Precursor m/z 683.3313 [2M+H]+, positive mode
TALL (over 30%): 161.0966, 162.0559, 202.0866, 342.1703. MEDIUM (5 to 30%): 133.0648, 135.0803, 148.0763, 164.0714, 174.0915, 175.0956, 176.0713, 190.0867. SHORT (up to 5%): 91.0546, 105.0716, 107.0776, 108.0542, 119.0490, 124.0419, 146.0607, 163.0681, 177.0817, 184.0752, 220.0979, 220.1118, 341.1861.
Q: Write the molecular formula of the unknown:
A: C20H23NO4
Q: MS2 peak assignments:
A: 342.1703 C20H24NO4+; 202.0866 C12H12NO2+; 164.0714 C9H10NO2+; 162.0559 C9H8NO2+; 161.0966 C11H13O+
Q: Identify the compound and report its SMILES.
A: CCc1ccc(OCC(O)COc2ccc3c(c2)CCC(=O)N3)cc1
Q: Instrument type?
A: Bruker timsTOF Pro 2
Q: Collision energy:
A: 60 eV
Q: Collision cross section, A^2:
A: 281.4
